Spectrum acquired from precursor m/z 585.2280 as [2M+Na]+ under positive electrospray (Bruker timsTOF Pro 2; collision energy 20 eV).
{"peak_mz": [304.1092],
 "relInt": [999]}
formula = C13H19N3O2S
fragments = 304.1092 C13H19N3NaO2S+
